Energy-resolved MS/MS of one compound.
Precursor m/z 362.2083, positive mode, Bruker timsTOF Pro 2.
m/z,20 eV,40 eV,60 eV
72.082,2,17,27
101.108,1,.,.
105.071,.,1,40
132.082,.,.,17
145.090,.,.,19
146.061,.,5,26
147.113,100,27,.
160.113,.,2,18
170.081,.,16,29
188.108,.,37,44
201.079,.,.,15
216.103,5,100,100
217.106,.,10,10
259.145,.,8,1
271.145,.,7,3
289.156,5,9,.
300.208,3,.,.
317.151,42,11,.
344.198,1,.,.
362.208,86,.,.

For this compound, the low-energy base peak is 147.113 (C6H15N2O2+) and the high-energy base peak is 216.103 (C13H14NO2+).
1. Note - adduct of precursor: [M+H]+
2. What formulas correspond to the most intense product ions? 317.151 C17H21N2O4+; 216.103 C13H14NO2+; 201.079 C12H11NO2+; 188.108 C12H14NO+; 170.081 C8H12NO3+; 160.113 C11H14N+; 147.113 C6H15N2O2+; 146.061 C9H8NO+
3. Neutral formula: C19H27N3O4
4. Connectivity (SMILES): Cc1ccc(N2CCC(C(=O)N(CCN(C)C)CC(=O)O)C2=O)cc1C
